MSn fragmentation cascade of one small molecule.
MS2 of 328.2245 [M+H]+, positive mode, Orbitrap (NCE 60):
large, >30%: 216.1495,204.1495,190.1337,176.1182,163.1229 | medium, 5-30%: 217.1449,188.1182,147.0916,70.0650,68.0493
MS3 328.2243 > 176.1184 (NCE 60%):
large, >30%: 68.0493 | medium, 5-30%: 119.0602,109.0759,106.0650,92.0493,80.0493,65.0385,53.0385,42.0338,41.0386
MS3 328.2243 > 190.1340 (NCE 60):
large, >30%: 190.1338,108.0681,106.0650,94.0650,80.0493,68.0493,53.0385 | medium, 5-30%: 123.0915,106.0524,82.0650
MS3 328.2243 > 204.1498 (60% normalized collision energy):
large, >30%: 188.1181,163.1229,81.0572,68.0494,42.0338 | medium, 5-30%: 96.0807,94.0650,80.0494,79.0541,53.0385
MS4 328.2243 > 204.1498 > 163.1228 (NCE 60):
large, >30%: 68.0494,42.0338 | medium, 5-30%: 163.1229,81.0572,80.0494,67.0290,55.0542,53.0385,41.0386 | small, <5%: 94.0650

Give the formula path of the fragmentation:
C17H26N7+ -(C7H12N4)-> C10H14N3+
C17H26N7+ -(C6H10N4)-> C11H16N3+
C17H26N7+ -(C5H8N4)-> C12H18N3+ -(C2H3N)-> C10H15N2+
Q: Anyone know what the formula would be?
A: C17H25N7
Q: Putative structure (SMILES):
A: Cc1nc(C2CC2)nc(N2CCN(CCn3ccnn3)CC2)c1C
